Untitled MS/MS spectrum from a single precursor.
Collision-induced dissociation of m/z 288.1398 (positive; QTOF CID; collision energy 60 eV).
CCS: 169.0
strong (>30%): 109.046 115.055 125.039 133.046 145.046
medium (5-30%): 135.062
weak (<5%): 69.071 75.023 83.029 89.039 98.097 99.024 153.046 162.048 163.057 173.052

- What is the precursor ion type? [M+H-NH3]+
- Uncharged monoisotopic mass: 304.1587
- What's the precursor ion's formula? C17H19FNO2+
- Which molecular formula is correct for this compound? C17H21FN2O2
- Sum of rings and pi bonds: 8
- Functional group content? amide; benzene ring; aryl fluoride
- Give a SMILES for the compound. C1(C(=O)N(CC(N)=O)C2CCCC2)CC1c1ccc(F)cc1
